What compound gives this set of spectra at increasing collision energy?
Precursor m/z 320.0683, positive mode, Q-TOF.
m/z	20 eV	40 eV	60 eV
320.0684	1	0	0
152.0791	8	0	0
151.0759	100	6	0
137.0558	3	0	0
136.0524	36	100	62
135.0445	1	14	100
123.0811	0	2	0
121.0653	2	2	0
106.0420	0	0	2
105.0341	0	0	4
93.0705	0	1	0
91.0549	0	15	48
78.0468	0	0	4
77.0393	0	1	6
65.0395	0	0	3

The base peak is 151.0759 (C9H11O2+) when the collision energy is low and 135.0445 (C8H7O2+) when it is high.
{"adduct": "[M+H]+", "fragments": "151.0759 C9H11O2+, 135.0445 C8H7O2+", "formula": "C12H12F3N3O2S", "smiles": "COc1cccc(CNc2nnc(C(F)(F)F)s2)c1OC"}
